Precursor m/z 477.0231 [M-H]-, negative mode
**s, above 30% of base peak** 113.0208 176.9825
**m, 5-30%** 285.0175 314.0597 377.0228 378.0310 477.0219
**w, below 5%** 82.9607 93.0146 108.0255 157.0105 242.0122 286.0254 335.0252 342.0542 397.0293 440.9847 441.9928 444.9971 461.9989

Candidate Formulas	C16H16Cl2N4O9 (+2.0 ppm), C20H13ClF2N4O4S (-2.2 ppm), C13H4F6N10O4 (-3.6 ppm), C19H11F5O9 (-4.1 ppm), C17H14ClF3N4O5S (-4.6 ppm); 266 CHNOPSFCl formulas within 5 ppm
Formula	C20H13ClF2N4O4S
Fragments	461.9989 C19H9ClF2N4O4S-, 176.9825 C6H3F2O2S-, 113.0208 C6H3F2-
Smiles	COc1ncc(-c2ccc3ncc(Cl)c(=O)n3c2)cc1NS(=O)(=O)c1ccc(F)cc1F
Name	PI3K/mTOR Inhibitor-2
Instrument	Orbitrap ID-X
Collision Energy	NCE 45%
